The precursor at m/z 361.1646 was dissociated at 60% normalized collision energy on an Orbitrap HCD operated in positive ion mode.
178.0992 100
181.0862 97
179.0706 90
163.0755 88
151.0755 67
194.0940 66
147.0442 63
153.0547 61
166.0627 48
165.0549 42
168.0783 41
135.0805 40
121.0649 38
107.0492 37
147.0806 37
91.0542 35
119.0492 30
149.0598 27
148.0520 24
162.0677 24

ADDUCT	[M+H]+
NEUTRAL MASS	360.1573
FORMULA	C20H24O6
FRAGMENTS	194.0940 C11H14O3+; 181.0862 C10H13O3+; 179.0706 C10H11O3+; 178.0992 C11H14O2+; 163.0755 C10H11O2+; 153.0547 C8H9O3+; 151.0755 C9H11O2+; 147.0442 C9H7O2+
GROUPS	aldehyde, methoxy, benzene ring
SMILES	COc1cc(C=O)ccc1OC(C)Cc1cc(OC)c(OC)c(OC)c1
NAME	3-methoxy-4-[1-(3,4,5-trimethoxyphenyl)propan-2-yloxy]benzaldehyde
